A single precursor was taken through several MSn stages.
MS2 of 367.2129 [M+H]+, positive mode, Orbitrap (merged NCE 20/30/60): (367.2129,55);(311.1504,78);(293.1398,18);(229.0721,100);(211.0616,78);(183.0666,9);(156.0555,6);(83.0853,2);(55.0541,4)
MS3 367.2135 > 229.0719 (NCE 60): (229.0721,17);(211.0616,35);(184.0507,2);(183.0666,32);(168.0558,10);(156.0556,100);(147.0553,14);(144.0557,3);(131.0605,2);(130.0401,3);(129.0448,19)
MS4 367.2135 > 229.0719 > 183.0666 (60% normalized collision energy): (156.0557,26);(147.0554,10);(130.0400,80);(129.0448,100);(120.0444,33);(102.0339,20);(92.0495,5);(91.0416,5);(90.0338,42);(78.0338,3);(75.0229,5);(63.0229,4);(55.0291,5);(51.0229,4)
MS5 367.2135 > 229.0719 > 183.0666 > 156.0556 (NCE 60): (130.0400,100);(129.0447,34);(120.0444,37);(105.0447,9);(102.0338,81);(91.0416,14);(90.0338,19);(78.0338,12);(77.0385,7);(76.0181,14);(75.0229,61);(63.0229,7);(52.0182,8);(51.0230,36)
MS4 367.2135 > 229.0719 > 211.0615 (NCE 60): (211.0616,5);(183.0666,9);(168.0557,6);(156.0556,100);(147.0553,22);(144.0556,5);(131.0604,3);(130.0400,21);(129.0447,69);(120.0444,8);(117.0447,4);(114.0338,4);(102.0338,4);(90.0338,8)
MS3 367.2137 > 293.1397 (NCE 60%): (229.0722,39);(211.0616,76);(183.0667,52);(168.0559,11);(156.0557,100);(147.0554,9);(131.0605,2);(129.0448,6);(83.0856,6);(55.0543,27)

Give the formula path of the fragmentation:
C21H27N4O2+ -(C10H18)-> C11H9N4O2+ -(CH2O2)-> C10H7N4+ -(CHN)-> C9H6N3+
C21H27N4O2+ -(C10H18)-> C11H9N4O2+ -(H2O)-> C11H7N4O+
C21H27N4O2+ -(C4H10O)-> C17H17N4O+
Which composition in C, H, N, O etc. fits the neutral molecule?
C21H26N4O2
Structural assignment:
CCC(C)OC(=O)c1c(N)n(C2CCCCC2)c2nc3ccccc3nc12
